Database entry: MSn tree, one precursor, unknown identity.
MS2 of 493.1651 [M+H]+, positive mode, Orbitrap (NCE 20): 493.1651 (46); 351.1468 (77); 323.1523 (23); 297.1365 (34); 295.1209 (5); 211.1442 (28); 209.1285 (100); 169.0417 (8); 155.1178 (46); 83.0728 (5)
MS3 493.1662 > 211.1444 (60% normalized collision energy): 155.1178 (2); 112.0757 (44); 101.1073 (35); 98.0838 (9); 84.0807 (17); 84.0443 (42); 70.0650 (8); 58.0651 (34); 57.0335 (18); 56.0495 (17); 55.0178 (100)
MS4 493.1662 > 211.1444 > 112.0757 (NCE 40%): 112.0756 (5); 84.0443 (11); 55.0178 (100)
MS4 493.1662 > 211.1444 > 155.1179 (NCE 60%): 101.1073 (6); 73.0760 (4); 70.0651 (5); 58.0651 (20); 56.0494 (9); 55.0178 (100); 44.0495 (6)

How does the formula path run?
C25H31Cl2N2O4+ -(C14H12Cl2O2)-> C11H19N2O2+ -(C5H9NO)-> C6H10NO+
C25H31Cl2N2O4+ -(C14H12Cl2O2)-> C11H19N2O2+ -(C3H4O)-> C8H15N2O+
Q: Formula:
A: C25H30Cl2N2O4
Q: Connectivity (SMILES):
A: Cc1cc(Cl)ccc1OC(C)C(=O)N1CCCN(C(=O)C(C)Oc2ccc(Cl)cc2C)CC1
